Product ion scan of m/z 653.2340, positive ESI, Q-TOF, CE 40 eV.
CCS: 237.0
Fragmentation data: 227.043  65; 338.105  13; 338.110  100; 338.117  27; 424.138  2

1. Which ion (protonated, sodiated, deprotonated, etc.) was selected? [2M+Na]+
2. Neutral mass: 315.1219
3. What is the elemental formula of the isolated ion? C32H34N6NaO8+
4. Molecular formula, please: C16H17N3O4
5. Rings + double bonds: 10
6. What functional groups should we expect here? carboxylic acid; amide; benzene ring; piperidine
7. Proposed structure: O=C(O)C1CCCCN1C(=O)Cn1ncc2ccccc2c1=O
8. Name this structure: (2R)-1-[2-(1-oxo-1,2-dihydrophthalazin-2-yl)acetyl]piperidine-2-carboxylic acid
